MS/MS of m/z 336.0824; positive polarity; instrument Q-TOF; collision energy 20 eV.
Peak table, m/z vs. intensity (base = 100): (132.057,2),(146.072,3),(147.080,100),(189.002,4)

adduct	[M+H]+
candidate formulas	C13H8F3N7O (+2.6 ppm), C15H14FN3O3S (+3.4 ppm), C14H13F4NO4 (-8.8 ppm), C9H19FNO9P (-9.0 ppm); 89 CHNOPSFCl formulas within 10 ppm
formula	C15H14FN3O3S
precursor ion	C15H15FN3O3S+
name	N-[5-cyano-2-(methylamino)phenyl]-3-fluoro-4-methoxybenzene-1-sulfonamide
smiles	CNc1ccc(C#N)cc1NS(=O)(=O)c1ccc(OC)c(F)c1
